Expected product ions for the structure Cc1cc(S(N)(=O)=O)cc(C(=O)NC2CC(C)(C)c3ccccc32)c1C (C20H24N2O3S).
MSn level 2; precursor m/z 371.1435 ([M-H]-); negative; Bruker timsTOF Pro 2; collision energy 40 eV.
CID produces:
79.9820 : 100
80.0508 : 4
158.0973 : 6
184.0442 : 27
371.1456 : 23
